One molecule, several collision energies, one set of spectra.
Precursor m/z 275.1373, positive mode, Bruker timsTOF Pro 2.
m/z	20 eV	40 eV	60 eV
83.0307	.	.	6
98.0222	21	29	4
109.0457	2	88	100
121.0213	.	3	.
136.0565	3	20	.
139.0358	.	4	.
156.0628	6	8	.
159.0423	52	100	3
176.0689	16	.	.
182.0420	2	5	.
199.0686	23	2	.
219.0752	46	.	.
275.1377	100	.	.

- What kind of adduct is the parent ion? [M+H]+
- Peak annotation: 219.0752 C9H10F3N2O+, 199.0686 C9H9F2N2O+, 176.0689 C8H9F3N+, 159.0423 C8H6F3+, 98.0222 C2H3F3N+
- Predicted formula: C13H17F3N2O
- Candidate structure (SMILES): c1ccc(C(NC(=O)NC(C)CC)C(F)(F)F)cc1
